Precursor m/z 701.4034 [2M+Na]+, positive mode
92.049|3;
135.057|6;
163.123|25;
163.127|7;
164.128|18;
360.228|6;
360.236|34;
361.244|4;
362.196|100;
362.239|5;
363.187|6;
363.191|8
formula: C19H25N5O
precursor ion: C38H50N10NaO2+
rdbe: 10
smiles: c1nc(NC)ccc1C(=O)N(C)CC1CCN(C)C1c1cccnc1
name: N-methyl-N-{[(2R,3S)-1-methyl-2-(pyridin-3-yl)pyrrolidin-3-yl]methyl}-6-(methylamino)pyridine-3-carboxamide
instrument: Bruker timsTOF Pro 2
collision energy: stepped 20/40/60 eV
